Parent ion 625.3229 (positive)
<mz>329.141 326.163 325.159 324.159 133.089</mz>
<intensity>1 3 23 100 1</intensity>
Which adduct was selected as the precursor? [2M+Na]+
Exact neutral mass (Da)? 301.1678
Formula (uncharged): C18H23NO3
Assigned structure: Cc1cccc(CC(CNC(=O)CC2C=CCC2)C(=O)O)c1
What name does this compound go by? 3-[2-(cyclopent-2-en-1-yl)acetamido]-2-[(3-methylphenyl)methyl]propanoic acid
MS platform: Bruker timsTOF Pro 2
CE: 20 eV
Collision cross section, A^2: 252.7
